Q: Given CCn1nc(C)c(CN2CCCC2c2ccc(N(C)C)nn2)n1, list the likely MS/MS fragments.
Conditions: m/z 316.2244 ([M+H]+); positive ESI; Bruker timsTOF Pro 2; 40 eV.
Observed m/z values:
Intense (above 30% of base peak):
124.088
Moderate (5-30%):
164.119 96.056 176.119 193.146
